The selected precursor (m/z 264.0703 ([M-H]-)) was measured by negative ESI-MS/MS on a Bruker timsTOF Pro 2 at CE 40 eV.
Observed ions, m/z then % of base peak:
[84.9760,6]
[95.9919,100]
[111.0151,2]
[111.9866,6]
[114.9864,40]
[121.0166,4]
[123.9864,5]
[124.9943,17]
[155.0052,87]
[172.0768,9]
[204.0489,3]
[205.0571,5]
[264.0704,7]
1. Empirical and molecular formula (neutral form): C13H15NO3S
2. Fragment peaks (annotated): 155.0052 C6H5NO2S-, 124.9943 C5H3NOS-, 95.9919 C4H2NS-
3. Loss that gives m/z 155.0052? C7H9O
4. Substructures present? ester; amide; methoxy; thiophene
5. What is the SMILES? COC(=O)c1csc(NC(=O)C2C3CCCC32)c1
